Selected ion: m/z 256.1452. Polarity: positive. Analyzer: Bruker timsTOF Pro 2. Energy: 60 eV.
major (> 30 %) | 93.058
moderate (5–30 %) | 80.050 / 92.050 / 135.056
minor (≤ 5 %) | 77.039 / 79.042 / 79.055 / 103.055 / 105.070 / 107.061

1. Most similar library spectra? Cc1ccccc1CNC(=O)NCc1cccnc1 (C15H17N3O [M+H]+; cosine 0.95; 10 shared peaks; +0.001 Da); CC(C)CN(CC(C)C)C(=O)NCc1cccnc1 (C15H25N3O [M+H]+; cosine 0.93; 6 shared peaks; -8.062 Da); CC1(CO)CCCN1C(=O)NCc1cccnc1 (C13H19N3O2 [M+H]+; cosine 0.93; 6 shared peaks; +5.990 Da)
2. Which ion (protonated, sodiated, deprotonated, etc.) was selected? [M+H]+
3. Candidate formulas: C15H17N3O (+3.0 ppm), C13H22NO2P (-3.5 ppm), C9H19F2N3O3 (-6.0 ppm), C8H14FN9 (+9.0 ppm); 11 CHNOPSFCl formulas within 10 ppm
4. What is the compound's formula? C15H17N3O
5. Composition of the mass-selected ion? C15H18N3O+
6. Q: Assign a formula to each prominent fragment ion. 135.056 C7H7N2O+; 107.061 C6H7N2+; 105.070 C8H9+; 93.058 C6H7N+; 92.050 C6H6N+; 80.050 C5H6N+; 77.039 C6H5+
7. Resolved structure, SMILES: Cc1ccc(CNC(=O)NCc2cccnc2)cc1
8. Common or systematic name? 3-[(4-methylphenyl)methyl]-1-[(pyridin-3-yl)methyl]urea
